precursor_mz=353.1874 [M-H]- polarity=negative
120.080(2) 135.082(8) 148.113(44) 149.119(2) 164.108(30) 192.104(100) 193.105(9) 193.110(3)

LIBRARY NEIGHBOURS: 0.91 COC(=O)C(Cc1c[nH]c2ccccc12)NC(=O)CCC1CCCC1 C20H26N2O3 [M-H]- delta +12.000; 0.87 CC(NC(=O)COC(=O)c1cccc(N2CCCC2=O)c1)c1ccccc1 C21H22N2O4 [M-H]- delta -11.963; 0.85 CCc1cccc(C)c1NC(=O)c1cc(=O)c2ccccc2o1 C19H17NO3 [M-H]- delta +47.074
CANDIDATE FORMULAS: C21H26N2O3 (+0.9 ppm), C21H29ClF2 (+5.9 ppm), C16H32FO5P (-7.0 ppm), C13H27FN4O6 (+9.1 ppm), C18H27F5O (-10.0 ppm); 45 CHNOPSFCl formulas within 10 ppm
FORMULA: C21H26N2O3
FRAGMENTS: 192.104 C11H14NO2-, 164.108 C10H14NO-, 148.113 C10H14N-
GROUPS: ester; amide; methoxy; benzene ring; indole
SMILES: O=C(OC)C(Cc1c[nH]c2ccccc12)NC(=O)CC1CC2CCC1C2
INSTRUMENT: Bruker timsTOF Pro 2
COLLISION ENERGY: 60 eV
CCS: 184.1
